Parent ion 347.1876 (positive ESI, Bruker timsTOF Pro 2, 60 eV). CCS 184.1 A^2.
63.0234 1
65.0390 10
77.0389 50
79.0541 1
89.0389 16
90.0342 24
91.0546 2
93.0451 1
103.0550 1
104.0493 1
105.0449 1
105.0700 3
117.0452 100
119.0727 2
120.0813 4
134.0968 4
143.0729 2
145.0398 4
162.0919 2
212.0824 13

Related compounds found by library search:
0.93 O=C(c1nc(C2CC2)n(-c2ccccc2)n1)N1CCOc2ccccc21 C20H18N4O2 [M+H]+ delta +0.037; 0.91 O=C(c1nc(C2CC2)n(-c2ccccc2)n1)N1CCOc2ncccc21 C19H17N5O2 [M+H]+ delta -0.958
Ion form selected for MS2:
[M+H]+
Candidate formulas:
C15H27ClF4N2 (+1.3 ppm), C21H22N4O (+2.8 ppm), C14H19FN10 (+7.2 ppm), C18H32ClO2P (-7.3 ppm); 43 CHNOPSFCl formulas within 10 ppm
Which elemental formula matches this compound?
C21H22N4O
Interpreted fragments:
212.0824 C12H10N3O+, 134.0968 C9H12N+, 120.0813 C8H10N+, 89.0389 C7H5+, 77.0389 C6H5+
Identify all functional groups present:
amide; benzene ring
Structure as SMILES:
Cc1cccc(N(C)C(=O)c2nc(C3CC3)n(-c3ccccc3)n2)c1C
